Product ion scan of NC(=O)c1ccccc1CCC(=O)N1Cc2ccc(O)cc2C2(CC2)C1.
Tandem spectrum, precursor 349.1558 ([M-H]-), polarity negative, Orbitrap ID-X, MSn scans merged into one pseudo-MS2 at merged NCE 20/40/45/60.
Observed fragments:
174.092 100 C11H12NO-
349.156 74 C21H21N2O3-
145.066 46 C10H9O-
147.081 40 C10H11O-
172.077 32 C11H10NO-
131.050 16 C9H7O-
157.053 12 C10H7NO-
41.998 11 CNO-
143.050 11 C10H7O-
144.045 8 C9H6NO-
174.056 6 C10H8NO2-
130.042 6 C9H6O-
